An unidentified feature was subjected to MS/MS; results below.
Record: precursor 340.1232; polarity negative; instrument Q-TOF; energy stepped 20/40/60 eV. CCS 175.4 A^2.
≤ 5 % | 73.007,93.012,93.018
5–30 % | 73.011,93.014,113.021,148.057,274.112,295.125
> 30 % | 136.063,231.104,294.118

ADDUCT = [M+HCOO]-
NEUTRAL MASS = 295.1245
FORMULA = C13H15F2N5O
SMILES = CC(NC(=O)NCc1ncnn1C)c1ccc(F)cc1F
